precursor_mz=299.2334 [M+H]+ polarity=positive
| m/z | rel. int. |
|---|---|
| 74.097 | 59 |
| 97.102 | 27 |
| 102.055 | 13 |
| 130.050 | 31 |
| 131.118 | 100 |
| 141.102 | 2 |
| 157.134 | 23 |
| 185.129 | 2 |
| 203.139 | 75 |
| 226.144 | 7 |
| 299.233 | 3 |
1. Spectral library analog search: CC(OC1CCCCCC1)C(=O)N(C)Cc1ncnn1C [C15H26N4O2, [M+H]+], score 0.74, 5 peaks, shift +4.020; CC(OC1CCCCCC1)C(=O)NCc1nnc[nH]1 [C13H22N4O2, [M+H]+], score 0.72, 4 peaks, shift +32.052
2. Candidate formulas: C16H30N2O3 (+1.6 ppm), C14H27FN6 (-6.7 ppm), C9H27FN8O2 (+6.8 ppm), C16H30F4 (-7.5 ppm); 5 CHNOPSFCl formulas within 10 ppm
3. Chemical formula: C16H30N2O3
4. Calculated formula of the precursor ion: C16H31N2O3+
5. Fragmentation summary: 203.139 C9H19N2O3+; 131.118 C6H15N2O+; 130.050 C5H8NO3+; 97.102 C7H13+; 74.097 C4H12N+
6. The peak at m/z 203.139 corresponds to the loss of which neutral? C7H12
7. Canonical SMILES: CC(C)CNC(=O)CNC(=O)C(C)OC1CCCC(C)C1
8. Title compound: 2-[(3-methylcyclohexyl)oxy]-N-{[(2-methylpropyl)carbamoyl]methyl}propanamide
9. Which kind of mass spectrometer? Bruker timsTOF Pro 2
10. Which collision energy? 20 eV
11. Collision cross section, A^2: 184.7
